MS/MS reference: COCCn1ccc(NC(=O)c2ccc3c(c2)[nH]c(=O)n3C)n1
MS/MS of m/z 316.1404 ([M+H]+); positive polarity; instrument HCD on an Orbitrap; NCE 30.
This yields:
Dominant, 30-100%: 149.0708 [C8H9N2O+]	175.0502 [C9H7N2O2+]	298.1298 [C15H16N5O2+] | Intermediate, 5-30%: 59.0491 [C3H7O+]	136.0505 [C6H6N3O+]	168.0767 [C7H10N3O2+]	316.1403 [C15H18N5O3+] | Minor, 0-5%: 142.0974 [C6H12N3O+]
